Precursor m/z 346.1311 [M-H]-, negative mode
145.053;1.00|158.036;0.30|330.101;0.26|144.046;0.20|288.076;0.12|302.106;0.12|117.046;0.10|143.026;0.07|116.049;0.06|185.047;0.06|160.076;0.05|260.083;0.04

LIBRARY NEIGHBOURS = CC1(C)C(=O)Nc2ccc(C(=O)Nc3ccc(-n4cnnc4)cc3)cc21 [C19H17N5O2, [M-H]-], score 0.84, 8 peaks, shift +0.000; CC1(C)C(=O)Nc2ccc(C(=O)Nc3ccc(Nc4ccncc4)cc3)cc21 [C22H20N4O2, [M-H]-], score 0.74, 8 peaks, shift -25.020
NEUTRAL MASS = 347.1382
FORMULA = C19H17N5O2
FRAGMENTS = 330.101 C18H12N5O2-, 302.106 C17H12N5O-, 144.046 C9H6NO-, 143.026 C8H3N2O-, 117.046 C7H5N2-
GROUPS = amide, lactam, benzene ring
SMILES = CC1(C)C(=O)Nc2ccc(C(=O)Nc3ccc(-n4cncn4)cc3)cc21
INSTRUMENT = Bruker timsTOF Pro 2
COLLISION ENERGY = 60 eV
CCS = 193.8
